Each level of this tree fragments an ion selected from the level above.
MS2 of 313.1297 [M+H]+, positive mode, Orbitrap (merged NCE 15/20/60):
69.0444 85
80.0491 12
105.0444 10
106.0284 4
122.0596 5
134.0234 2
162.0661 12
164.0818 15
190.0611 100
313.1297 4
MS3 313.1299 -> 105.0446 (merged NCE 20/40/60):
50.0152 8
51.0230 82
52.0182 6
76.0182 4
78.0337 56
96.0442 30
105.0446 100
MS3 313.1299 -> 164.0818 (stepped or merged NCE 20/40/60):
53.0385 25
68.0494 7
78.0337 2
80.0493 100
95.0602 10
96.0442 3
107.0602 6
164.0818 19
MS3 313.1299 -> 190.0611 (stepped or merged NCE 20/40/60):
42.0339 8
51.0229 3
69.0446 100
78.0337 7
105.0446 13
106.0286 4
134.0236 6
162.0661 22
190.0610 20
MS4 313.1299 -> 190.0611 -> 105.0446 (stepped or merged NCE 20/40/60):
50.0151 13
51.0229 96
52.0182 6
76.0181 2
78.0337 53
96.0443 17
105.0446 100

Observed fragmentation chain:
C16H17N4O3+ -(C10H12N2O3)-> C6H5N2+
C16H17N4O3+ -(C8H7NO2)-> C8H10N3O+
C16H17N4O3+ -(C7H9NO)-> C9H8N3O2+ -(C3H3NO2)-> C6H5N2+
Formula	C16H16N4O3
Smiles	c1cc(OC)ccc1NC(=O)c1cccn1Cc1noc(C)n1
